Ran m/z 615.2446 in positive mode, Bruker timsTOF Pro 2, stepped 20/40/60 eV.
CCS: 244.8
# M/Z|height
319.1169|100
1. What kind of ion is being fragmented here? [2M+Na]+
2. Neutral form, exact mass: 296.1273
3. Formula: C16H16N4O2
4. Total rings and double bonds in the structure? 11
